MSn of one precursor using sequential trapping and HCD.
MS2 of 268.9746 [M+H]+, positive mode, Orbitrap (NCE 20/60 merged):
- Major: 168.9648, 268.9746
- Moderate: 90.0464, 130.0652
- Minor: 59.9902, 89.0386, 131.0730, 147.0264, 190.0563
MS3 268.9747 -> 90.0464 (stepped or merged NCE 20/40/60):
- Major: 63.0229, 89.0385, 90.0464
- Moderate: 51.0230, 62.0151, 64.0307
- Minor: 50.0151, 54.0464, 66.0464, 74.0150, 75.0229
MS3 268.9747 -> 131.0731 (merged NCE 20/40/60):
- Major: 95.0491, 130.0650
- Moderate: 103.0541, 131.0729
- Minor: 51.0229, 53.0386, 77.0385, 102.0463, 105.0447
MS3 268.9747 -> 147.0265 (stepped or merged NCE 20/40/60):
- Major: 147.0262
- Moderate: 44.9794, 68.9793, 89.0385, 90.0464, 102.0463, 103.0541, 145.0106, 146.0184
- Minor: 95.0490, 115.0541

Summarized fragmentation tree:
C10H10BrN2S+ -(C3H4BrN2S)-> C7H6+
Which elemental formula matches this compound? C10H9BrN2S
Structure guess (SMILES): Nc1ncc(Cc2ccc(Br)cc2)s1
